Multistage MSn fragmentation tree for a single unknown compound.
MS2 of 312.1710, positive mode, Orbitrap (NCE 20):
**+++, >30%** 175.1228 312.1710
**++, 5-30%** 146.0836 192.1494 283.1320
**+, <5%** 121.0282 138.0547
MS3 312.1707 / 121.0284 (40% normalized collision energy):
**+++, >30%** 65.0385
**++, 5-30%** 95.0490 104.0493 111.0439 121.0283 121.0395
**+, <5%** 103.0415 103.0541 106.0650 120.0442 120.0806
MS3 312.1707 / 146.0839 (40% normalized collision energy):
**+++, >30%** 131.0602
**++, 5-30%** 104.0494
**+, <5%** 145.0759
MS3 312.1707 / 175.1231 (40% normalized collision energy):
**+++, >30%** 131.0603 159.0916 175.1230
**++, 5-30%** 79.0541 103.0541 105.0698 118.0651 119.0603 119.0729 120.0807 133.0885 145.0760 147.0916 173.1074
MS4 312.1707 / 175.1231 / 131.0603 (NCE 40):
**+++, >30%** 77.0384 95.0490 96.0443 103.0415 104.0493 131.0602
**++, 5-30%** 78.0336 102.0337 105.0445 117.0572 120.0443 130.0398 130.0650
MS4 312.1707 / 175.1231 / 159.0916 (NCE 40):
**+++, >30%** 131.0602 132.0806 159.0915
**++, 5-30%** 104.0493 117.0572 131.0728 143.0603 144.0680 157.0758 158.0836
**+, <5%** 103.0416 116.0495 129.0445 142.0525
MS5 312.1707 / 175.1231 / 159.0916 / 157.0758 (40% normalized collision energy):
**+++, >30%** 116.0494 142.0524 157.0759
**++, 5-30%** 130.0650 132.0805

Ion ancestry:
C18H22N3O2+, minus C11H17N3 gives C7H5O2+
C18H22N3O2+, minus C9H12NO2 gives C9H10N2+
C18H22N3O2+, minus C7H7NO2 gives C11H15N2+, minus C3H8 gives C8H7N2+
C18H22N3O2+, minus C7H7NO2 gives C11H15N2+, minus CH4 gives C10H11N2+, minus H2 gives C10H9N2+
1. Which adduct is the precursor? [M+H]+
2. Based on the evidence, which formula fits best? C18H21N3O2
3. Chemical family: Benzene and substituted derivatives / Benzoic acids and derivatives
4. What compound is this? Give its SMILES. CCN(CC)c1ccc(C=NNC(=O)c2ccc(O)cc2)cc1
